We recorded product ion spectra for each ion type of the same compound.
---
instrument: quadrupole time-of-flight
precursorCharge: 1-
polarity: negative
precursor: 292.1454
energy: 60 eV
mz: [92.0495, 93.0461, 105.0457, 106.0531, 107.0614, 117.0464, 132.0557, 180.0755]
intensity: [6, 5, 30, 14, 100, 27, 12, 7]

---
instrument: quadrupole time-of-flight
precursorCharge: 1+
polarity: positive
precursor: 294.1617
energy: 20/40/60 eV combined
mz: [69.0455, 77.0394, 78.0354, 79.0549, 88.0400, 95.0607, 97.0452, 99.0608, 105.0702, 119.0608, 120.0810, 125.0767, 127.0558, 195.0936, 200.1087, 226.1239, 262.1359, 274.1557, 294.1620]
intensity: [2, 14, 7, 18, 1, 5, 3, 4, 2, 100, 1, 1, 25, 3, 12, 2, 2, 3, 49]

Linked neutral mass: 293.1527 from 292.1454 as [M-H]-; 293.1544 from 294.1617 as [M+H]+
Q: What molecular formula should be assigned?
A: C15H20FN3O2
Q: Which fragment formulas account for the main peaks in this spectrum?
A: from the [M-H]- precursor, 132.0557 C7H6N3-; 117.0464 C7H5N2-; 107.0614 C6H7N2-; 106.0531 C6H6N2-; 105.0457 C6H5N2-
Q: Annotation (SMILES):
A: COC1CC(c2ncc[nH]2)N(C(=O)C(F)=C2CCCC2)C1
